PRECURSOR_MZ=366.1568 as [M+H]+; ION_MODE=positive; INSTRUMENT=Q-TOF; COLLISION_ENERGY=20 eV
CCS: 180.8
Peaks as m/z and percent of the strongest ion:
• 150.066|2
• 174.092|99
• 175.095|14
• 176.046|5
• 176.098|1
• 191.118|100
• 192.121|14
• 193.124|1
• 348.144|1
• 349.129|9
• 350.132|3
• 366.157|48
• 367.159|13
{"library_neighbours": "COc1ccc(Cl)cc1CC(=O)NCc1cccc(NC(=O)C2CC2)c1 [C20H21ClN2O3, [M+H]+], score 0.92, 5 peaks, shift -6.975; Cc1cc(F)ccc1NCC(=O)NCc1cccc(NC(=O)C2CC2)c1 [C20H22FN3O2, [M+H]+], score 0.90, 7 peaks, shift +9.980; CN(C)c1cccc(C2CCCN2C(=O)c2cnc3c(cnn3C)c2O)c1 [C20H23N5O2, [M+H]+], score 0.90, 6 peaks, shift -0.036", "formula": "C19H19N5O3", "fragments": "349.129 C19H17N4O3+, 191.118 C11H15N2O+, 176.046 C8H6N3O2+, 174.092 C11H12NO+", "smiles": "c1ccc(CNC(=O)c2cnc3c(cnn3C)c2O)cc1N1CCCC1=O"}
